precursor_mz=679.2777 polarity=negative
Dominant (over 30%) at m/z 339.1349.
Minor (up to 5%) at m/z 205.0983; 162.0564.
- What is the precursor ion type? [2M-H]-
- Write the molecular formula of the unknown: C19H20N2O4
- State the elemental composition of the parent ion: C38H39N4O8-
- Structure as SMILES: O=C(c1cccc(O)c1)N1CCN(C(=O)C2CC2c2ccco2)CC1
- MS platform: Bruker timsTOF Pro 2
- Energy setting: 20/40/60 eV combined
- Collision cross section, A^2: 246.0
